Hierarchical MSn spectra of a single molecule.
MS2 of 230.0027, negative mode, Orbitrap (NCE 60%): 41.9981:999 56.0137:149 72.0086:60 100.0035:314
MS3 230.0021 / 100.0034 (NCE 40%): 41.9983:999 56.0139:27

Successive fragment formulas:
C9H6ClFNO3-, minus C6H4ClF gives C3H2NO3-
adduct	[M-H]-
formula	C9H7ClFNO3
smiles	O=C(O)CNC(=O)c1c(F)cccc1Cl
name	2-[(2-chloro-6-fluorophenyl)formamido]acetic acid
